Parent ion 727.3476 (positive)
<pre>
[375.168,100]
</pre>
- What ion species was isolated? [2M+Na]+
- Molecule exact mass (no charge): 352.1787
- Proposed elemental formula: C21H24N2O3
- Product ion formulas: 375.168 C21H24N2NaO3+
- Which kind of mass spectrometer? Bruker timsTOF Pro 2
- Energy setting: 20 eV
- CCS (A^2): 260.7
